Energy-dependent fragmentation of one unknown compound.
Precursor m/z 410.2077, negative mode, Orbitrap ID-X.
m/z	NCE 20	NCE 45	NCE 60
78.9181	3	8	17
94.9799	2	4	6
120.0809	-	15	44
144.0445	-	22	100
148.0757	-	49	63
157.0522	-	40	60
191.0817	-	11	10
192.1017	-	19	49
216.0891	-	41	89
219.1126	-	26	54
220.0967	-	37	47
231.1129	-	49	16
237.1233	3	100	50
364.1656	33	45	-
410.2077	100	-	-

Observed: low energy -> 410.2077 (C23H28N3O4-) base peak; high energy -> 144.0445 (C9H6NO-) base peak.
{"adduct": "[M-H]-", "fragments": "364.1656 C21H22N3O3-; 237.1233 C12H17N2O3-; 231.1129 C13H15N2O2-; 220.0967 C12H14NO3-; 219.1126 C12H15N2O2-; 216.0891 C12H12N2O2-; 192.1017 C11H14NO2-; 191.0817 C10H11N2O2-", "formula": "C23H29N3O4", "class": "Organoheterocyclic compounds > Indoles and derivatives", "smiles": "CCOC(=O)c1c(C)[nH]c(CCC(=O)NCCc2c[nH]c3ccc(OC)cc23)c1C", "name": "ETHYL 5-(2-{[2-(5-METHOXY-1H-INDOL-3-YL)ETHYL]CARBAMOYL}ETHYL)-2,4-DIMETHYL-1H-PYRROLE-3-CARBOXYLATE"}
